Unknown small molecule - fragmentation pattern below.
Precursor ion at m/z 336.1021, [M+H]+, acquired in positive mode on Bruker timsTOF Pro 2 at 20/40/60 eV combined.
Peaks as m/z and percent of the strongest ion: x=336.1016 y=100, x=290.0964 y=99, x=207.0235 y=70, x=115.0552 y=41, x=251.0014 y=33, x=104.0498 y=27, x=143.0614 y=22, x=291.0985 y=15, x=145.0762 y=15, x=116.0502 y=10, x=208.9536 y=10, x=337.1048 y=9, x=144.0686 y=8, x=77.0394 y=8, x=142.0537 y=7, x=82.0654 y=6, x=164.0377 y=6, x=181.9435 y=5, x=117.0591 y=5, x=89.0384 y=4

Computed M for [M+H]+: 336.1021 - 1.0073 = 335.0948
The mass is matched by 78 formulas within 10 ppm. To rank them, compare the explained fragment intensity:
C15H17N3O4S +2.5 ppm, 90%
C14H15FN5O2P +0.3 ppm, 86%
C10H12F3N7O3 -1.6 ppm, 86%
C13H11F2N7O2 +1.8 ppm, 86%
Taking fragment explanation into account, C15H17N3O4S ranks highest (+2.5 ppm; RDBE 9).
My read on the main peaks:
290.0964 C14H16N3O2S+, loss of formic acid (or H2O + CO) (CH2O2)
207.0235 C9H7N2O2S+, loss of C6H11NO2
145.0762 C9H9N2+, loss of C6H9NO4S
143.0614 C9H7N2+, loss of C6H11NO4S
77.0394 C6H5+, loss of C9H13N3O4S; phenyl
Fragment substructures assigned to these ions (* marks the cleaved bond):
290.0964 *C1(C)CCN(S(=O)(=O)c2cnn(-c3ccccc3)c2)C1
207.0235 *S(=O)(=O)c1cnn(-c2ccccc2)c1
145.0762 *c1cnn(-c2ccccc2)c1
143.0614 *c1cnn(-c2ccccc2)c1
The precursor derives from 3-methyl-1-[(1-phenyl-1H-pyrazol-4-yl)sulfonyl]pyrrolidine-3-carboxylic acid (C15H17N3O4S), SMILES CC1(C(=O)O)CCN(S(=O)(=O)c2cnn(-c3ccccc3)c2)C1.
